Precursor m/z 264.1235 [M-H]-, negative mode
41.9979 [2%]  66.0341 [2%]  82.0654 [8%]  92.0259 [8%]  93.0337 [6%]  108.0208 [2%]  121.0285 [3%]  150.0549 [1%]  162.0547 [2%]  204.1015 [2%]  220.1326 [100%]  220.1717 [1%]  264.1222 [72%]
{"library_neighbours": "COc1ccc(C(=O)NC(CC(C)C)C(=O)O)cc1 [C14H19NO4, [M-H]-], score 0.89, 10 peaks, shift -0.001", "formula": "C14H19NO4", "fragments": "220.1326 C13H18NO2-, 92.0259 C6H4O-, 82.0654 C5H8N-", "diagnostic_ions": "41.9979 = cyanate", "smiles": "COc1cccc(C(=O)NC(CC(C)C)C(=O)O)c1", "name": "N-(3-methoxybenzoyl)leucine", "instrument": "Orbitrap ID-X", "collision_energy": "merged NCE 20/30/60"}
